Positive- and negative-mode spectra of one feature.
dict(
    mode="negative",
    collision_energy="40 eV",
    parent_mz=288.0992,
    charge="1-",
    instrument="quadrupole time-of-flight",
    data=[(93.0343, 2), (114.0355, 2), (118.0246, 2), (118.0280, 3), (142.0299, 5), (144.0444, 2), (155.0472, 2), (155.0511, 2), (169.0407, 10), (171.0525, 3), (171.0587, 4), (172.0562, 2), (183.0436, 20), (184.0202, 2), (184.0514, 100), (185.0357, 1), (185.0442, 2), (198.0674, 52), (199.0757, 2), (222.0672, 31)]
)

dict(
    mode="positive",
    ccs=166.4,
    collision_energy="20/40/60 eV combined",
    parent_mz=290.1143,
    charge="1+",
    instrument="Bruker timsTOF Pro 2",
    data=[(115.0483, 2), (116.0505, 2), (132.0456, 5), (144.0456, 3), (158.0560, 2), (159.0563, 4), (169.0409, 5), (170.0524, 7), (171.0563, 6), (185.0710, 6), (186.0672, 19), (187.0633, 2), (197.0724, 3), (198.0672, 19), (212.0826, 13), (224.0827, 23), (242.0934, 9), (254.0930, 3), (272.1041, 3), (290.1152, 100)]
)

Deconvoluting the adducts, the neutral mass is 289.1065 from 288.0992 as [M-H]-, 289.1070 from 290.1143 as [M+H]+.
Which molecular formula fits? C14H15N3O4
Interpreted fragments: from the [M+H]+ precursor, 242.0934 C13H12N3O2+, 224.0827 C13H10N3O+, 212.0826 C12H10N3O+, 198.0672 C11H8N3O+, 186.0672 C10H8N3O+
Suggested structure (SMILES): OCC(O)(CO)CNc1ncnc2c1oc1ccccc12
